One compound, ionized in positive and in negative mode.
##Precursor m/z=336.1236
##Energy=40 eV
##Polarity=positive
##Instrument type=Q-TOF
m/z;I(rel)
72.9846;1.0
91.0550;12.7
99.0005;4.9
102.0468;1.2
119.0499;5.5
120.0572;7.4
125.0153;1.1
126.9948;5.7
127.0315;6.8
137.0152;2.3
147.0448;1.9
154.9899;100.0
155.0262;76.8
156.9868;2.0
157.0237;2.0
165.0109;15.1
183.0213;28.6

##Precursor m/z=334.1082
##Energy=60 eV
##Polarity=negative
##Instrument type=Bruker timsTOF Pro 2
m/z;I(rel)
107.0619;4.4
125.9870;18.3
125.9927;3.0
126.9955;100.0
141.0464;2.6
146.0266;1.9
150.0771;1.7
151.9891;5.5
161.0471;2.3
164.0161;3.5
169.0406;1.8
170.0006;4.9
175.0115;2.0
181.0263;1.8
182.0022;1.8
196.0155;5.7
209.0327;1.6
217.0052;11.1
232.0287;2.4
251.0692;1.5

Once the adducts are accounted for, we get 335.1163 from 336.1236 as [M+H]+, 335.1155 from 334.1082 as [M-H]-.
1. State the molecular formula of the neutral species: C15H18ClN5O2
2. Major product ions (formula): from the [M+H]+ precursor, 183.0213 C9H8ClO2+; 165.0109 C9H6ClO+; 155.0262 C8H8ClO+; 154.9899 C7H4ClO2+; 91.0550 C7H7+
3. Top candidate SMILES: CCOc1cc(Cl)ccc1C(=O)N1CCCC(c2nn[nH]n2)C1
